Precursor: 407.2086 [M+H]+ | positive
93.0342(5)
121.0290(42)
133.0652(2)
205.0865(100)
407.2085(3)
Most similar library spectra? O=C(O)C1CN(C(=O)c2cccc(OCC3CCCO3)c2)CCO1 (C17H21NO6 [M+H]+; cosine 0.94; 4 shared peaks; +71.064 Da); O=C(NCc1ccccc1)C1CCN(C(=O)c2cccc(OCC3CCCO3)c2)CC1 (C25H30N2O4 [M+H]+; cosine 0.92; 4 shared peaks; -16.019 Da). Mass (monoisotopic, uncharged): 406.2005. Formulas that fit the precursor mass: C20H33ClF2N2S (-1.9 ppm), C23H26N4O3 (+2.1 ppm), C19H30F3N2O2P (+4.0 ppm); 99 CHNOPSFCl formulas within 10 ppm. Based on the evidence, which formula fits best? C23H26N4O3. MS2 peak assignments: 205.0865 C12H13O3+; 121.0290 C7H5O2+; 93.0342 C6H5O+. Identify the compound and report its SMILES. C(=O)(c1cccc(OCC2CCCO2)c1)N1CCC(c2nnc3ccccn23)CC1. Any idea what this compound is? 1-{3-[(oxolan-2-yl)methoxy]benzoyl}-4-{[1,2,4]triazolo[4,3-a]pyridin-3-yl}piperidine. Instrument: Bruker timsTOF Pro 2. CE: 40 eV. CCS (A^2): 190.6.
